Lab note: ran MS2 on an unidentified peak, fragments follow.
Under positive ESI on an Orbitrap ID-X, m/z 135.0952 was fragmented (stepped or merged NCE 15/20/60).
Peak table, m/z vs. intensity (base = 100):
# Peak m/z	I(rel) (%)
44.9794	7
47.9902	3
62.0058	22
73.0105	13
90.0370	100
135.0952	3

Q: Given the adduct [M+H]+, what is the neutral mass? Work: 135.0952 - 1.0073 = 134.0879 Da.
Lone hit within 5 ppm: C5H14N2S; error +1.1 ppm; RDBE 0.
Subformula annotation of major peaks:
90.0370 C3H8NS+, loss of C2H7N
73.0105 C3H5S+, loss of C2H10N2
44.9794 CHS+, loss of C4H14N2
Substructure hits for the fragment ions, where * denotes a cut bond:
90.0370 *CNCCS
Predicted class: Organic nitrogen compounds > Organonitrogen compounds > Amines
Assigned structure C(S)CNCCCN; molecular formula C5H14N2S.
